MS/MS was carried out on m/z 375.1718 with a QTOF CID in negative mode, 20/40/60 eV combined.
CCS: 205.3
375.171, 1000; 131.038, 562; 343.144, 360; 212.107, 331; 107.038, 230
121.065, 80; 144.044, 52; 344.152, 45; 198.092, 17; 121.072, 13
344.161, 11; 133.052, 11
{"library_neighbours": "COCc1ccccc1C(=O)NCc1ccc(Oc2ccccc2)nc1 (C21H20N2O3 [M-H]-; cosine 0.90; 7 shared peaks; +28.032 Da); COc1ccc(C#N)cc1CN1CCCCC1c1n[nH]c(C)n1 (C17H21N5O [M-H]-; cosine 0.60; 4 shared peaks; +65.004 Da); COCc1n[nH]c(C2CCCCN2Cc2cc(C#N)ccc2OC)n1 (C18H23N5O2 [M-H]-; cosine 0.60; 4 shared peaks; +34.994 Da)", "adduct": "[M-H]-", "formula": "C23H24N2O3", "fragments": "343.144 C22H19N2O2-; 212.107 C14H14NO-; 131.038 C8H5NO-", "smiles": "c1nc(Oc2cc(C)ccc2C)ccc1CNC(=O)c1ccccc1COC"}
